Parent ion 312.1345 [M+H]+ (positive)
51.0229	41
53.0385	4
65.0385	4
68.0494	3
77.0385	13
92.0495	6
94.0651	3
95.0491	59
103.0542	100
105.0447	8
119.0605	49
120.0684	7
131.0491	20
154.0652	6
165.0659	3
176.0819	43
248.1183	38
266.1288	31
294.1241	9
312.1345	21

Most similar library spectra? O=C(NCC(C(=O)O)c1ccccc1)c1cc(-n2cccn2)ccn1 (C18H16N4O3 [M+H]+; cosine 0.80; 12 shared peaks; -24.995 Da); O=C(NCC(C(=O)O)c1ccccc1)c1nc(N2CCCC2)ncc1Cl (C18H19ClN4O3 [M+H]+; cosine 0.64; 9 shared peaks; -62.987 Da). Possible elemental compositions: C17H17N3O3 (+0.7 ppm), C13H21F3NO2P (+3.3 ppm), C14H24ClF2NS (-4.4 ppm); 18 CHNOPSFCl formulas within 5 ppm. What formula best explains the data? C17H17N3O3. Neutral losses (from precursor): H2O (water) to 294.1241; CH2O2 (formic acid (or H2O + CO)) to 266.1288. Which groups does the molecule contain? carboxylic acid; amide; benzene ring; pyrimidine. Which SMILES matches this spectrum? O=C(NCC(C(=O)O)c1ccccc1)c1ccnc(C2CC2)n1. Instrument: Orbitrap ID-X, MSn scans merged into one pseudo-MS2. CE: stepped or merged NCE 20/30/40/60.
